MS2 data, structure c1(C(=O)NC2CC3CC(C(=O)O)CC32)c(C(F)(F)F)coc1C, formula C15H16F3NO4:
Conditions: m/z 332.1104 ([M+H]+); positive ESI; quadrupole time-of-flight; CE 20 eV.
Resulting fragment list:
286.1054 100
93.0705 35
220.0586 34
174.0371 34
177.0165 25
314.1011 19
194.0431 13
332.1101 12
CCS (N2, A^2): 169.0
